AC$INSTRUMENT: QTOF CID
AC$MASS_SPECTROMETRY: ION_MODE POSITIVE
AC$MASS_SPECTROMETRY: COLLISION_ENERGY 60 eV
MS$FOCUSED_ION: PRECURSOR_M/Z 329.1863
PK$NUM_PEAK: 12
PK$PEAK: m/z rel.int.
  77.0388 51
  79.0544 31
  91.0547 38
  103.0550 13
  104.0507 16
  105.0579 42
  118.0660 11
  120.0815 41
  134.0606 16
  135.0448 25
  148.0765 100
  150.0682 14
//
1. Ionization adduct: [M+H]+
2. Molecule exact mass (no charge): 328.1787
3. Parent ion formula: C19H25N2O3+
4. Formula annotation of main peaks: 148.0765 C9H10NO+; 135.0448 C8H7O2+; 134.0606 C8H8NO+; 120.0815 C8H10N+; 105.0579 C7H7N+; 91.0547 C7H7+; 79.0544 C6H7+; 77.0388 C6H5+
5. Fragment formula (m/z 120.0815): C8H10N+
6. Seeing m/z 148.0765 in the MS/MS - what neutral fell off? C10H15NO2
7. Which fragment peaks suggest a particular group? 91.0547 = benzyl/tropylium, 77.0388 = phenyl
8. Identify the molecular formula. C19H24N2O3
9. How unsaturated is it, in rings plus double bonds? 9
10. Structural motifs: amide, methoxy, aniline nitrogen, benzene ring
11. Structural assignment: COc1ccc(OC)c(CCNC(=O)c2ccc(N(C)C)cc2)c1
